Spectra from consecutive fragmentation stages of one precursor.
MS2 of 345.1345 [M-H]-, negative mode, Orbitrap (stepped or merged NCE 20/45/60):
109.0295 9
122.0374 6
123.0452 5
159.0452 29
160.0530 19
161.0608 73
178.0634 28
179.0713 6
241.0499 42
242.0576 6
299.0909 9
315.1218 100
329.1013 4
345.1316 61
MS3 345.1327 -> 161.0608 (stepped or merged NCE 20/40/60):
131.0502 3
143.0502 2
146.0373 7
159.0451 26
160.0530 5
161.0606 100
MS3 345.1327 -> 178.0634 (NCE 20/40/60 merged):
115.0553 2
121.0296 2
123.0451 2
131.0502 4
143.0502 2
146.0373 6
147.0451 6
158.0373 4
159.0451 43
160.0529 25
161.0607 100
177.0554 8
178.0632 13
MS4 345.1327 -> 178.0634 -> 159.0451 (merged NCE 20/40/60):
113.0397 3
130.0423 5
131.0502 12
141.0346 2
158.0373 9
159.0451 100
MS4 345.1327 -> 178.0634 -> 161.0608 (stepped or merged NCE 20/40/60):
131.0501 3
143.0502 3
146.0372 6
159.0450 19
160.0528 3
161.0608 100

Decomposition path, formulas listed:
C19H21O6- -(C9H12O4)-> C10H9O2-
C19H21O6- -(C9H11O3)-> C10H10O3- -(H3O)-> C10H7O2-
C19H21O6- -(C9H11O3)-> C10H10O3- -(HO)-> C10H9O2-
Molecular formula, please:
C19H22O6
Give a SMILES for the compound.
COc1cc(CC2COC(c3ccc(O)c(O)c3)C2CO)ccc1O
Give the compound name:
Taxiresinol
